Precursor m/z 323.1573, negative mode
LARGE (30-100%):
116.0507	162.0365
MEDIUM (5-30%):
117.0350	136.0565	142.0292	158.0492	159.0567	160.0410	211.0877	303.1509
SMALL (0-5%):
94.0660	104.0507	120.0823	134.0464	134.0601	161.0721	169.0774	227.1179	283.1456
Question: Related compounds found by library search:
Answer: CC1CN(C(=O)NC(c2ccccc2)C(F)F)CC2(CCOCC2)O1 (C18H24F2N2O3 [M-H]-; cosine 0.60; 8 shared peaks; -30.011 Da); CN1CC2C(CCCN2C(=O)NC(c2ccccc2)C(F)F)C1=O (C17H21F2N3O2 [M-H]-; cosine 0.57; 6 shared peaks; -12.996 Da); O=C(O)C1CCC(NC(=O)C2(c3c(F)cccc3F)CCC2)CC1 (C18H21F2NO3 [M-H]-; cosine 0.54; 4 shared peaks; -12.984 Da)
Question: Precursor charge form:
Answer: [M-H]-
Question: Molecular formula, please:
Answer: C17H22F2N2O2
Question: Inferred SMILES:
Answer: O=C(NC(c1ccccc1)C(F)F)N1CCC(O)CC12CCC2
Question: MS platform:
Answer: Bruker timsTOF Pro 2
Question: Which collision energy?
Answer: 40 eV
Question: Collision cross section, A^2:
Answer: 174.3
